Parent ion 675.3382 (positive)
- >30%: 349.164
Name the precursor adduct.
[2M+Na]+
Top-ranked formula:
C18H22N4O2
MS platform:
Bruker timsTOF Pro 2
Energy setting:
20 eV
CCS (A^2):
249.9
